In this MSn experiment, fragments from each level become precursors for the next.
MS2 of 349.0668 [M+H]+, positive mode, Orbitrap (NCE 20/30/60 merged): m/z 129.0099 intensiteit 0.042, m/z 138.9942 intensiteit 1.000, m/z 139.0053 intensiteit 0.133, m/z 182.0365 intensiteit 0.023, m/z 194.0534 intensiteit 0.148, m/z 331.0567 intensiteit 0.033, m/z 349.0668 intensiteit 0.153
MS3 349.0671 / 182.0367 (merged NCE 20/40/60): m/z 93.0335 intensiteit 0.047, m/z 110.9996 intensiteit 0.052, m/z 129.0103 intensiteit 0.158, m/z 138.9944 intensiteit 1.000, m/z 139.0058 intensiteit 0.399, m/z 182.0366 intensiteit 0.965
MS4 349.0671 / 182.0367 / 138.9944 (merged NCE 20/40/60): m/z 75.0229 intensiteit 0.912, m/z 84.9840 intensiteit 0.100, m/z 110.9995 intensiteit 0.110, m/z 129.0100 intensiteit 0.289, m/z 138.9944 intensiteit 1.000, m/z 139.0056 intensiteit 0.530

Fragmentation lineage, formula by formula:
C13H13ClF3N4O2+, minus C4H4F3N3O gives C9H9ClNO+, minus C2H5N gives C7H4ClO+
Formula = C13H12ClF3N4O2
Smiles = Cn1c(C(F)(F)F)nn(CCNC(=O)c2ccccc2Cl)c1=O
